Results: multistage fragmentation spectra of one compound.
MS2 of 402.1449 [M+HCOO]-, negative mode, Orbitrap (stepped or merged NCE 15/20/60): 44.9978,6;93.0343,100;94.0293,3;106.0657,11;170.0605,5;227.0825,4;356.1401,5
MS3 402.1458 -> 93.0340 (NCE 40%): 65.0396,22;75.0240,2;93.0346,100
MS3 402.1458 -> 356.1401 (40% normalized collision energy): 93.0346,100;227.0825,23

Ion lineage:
C23H20N3O4- -(C17H15N3O3)-> C6H5O-
C23H20N3O4- -(CH2O2)-> C22H18N3O2-
- Give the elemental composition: C22H19N3O2
- Propose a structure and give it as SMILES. CN(Cc1cc2ccccc2[nH]1)C(=O)c1cnccc1Oc1ccccc1
